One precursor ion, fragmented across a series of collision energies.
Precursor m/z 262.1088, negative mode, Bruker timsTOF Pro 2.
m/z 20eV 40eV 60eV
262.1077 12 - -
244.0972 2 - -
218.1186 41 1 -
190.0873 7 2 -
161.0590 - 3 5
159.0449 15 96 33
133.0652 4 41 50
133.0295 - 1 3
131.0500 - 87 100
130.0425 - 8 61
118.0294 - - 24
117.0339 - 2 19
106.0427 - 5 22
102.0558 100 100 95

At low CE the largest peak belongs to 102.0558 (C4H8NO2-); by high CE, 131.0500 (C9H7O-) is largest.
adduct: [M-H]-
fragments: 218.1186 C13H16NO2-; 159.0449 C10H7O2-; 133.0652 C9H9O-; 131.0500 C9H7O-; 130.0425 C9H6O-; 117.0339 C8H5O-; 106.0427 C7H6O-; 102.0558 C4H8NO2-
formula: C14H17NO4
smiles: c1ccc2c(c1)C(C(=O)N(CC)CC(=O)O)CCO2
